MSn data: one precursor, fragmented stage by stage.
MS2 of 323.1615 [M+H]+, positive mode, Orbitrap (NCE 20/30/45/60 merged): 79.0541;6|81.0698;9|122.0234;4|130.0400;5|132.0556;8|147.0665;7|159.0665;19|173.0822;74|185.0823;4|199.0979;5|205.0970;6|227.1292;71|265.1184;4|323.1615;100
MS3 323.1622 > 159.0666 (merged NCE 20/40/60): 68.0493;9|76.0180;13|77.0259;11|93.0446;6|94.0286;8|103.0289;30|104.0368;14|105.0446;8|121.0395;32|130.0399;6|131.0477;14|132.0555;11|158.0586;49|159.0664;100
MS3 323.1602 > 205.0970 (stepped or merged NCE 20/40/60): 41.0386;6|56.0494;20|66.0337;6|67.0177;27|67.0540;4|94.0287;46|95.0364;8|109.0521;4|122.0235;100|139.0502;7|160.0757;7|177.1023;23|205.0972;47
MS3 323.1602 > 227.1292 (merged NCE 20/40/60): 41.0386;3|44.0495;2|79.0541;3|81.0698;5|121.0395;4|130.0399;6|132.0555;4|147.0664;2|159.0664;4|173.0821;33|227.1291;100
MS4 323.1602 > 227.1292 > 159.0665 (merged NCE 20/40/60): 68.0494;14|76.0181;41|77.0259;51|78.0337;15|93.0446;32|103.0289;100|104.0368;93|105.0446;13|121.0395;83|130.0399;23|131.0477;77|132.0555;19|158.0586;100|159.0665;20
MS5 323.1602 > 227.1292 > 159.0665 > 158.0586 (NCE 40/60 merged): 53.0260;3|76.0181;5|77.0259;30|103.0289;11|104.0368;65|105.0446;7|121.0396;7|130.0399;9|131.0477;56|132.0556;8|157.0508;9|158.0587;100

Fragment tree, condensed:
C17H19N6O+ -(C9H12N2O)-> C8H7N4+
C17H19N6O+ -(C4H4N2O)-> C13H15N4+ -(C5H8)-> C8H7N4+ -(H)-> C8H6N4+
Question: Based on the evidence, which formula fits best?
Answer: C17H18N6O
Question: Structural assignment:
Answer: n1cccc2c(N3CCCC(COc4ncccn4)C3)ncnc12
